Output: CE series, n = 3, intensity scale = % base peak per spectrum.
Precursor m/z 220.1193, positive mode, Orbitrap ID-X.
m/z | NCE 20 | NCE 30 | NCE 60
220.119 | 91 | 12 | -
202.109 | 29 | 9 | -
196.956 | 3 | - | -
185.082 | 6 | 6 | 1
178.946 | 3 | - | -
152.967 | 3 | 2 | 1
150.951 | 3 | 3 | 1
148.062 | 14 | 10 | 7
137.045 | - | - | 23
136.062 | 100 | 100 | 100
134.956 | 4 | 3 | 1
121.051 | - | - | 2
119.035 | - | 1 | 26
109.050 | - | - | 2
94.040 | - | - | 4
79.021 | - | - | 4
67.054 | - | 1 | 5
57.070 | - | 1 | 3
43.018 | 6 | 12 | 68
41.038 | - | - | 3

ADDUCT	[M+H]+
FRAGMENTS	202.109 C10H12N5+; 148.062 C6H6N5+; 136.062 C5H6N5+; 119.035 C5H3N4+
FORMULA	C10H13N5O
SMILES	CC(=CCNc1ncnc2nc[nH]c12)CO
NAME	trans-Zeatin
